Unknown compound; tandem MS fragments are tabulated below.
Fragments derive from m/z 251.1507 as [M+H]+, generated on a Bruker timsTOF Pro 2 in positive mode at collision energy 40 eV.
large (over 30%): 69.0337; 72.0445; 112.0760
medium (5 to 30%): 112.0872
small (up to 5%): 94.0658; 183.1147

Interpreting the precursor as [M+H]+ gives M = 251.1507 - 1.0073, i.e. 250.1434 Da.
Taking C12H18N4O2 from the 7 candidates at 10 ppm (+1.8 ppm error, RDBE 6).
Main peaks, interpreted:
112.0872 C5H10N3+, loss of C7H9NO2
112.0760 C6H10NO+, loss of C6H9N3O
72.0445 C3H6NO+, loss of C9H13N3O
69.0337 C4H5O+, loss of C8H14N4O
Bond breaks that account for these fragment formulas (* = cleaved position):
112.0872 *NCCn1cccn1
112.0760 *C1CC(C)CC(=O)N1
72.0445 *CCNC(*)=O
69.0337 *C(=O)CC(*)C
Taken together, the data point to (2S,4S)-4-methyl-6-oxo-N-[2-(1H-pyrazol-1-yl)ethyl]piperidine-2-carboxamide (C12H18N4O2; CC1CC(=O)NC(C(=O)NCCn2cccn2)C1).
